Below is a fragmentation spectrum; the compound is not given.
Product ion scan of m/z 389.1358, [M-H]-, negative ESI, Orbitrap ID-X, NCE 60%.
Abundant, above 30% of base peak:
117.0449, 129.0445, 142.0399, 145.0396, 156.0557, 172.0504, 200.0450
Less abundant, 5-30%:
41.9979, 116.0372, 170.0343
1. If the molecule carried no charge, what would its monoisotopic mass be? 390.1440
2. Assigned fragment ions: 41.9979 CNO-
3. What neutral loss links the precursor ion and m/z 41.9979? C19H17N5O2
4. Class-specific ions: 41.9979 = cyanate
5. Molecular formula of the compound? C20H18N6O3
6. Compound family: Benzenoids > Benzene and substituted derivatives > Benzoic acids and derivatives
7. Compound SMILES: COC(=O)C(Cc1c[nH]c2ccccc12)NC(=O)c1cccc(-n2cnnn2)c1
